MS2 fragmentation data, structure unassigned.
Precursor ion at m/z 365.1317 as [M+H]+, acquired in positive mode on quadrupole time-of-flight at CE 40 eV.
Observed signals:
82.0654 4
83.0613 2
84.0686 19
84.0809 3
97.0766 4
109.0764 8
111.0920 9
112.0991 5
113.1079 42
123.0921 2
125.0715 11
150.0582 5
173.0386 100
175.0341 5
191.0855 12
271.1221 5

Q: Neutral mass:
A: 364.1239
Q: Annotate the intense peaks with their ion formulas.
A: 191.0855 C7H15N2O2S+; 173.0386 C6H9N2O2S+; 113.1079 C6H13N2+; 111.0920 C6H11N2+; 84.0686 C4H8N2+
Q: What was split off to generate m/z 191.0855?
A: C6H10N2O2S
Q: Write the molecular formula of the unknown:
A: C13H24N4O4S2
Q: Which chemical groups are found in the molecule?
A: tertiary amine, sulfonamide, piperazine, pyrazole
Q: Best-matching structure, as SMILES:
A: Cc1nn(C)c(C)c1S(=O)(=O)N1CCN(CCS(C)(=O)=O)CC1
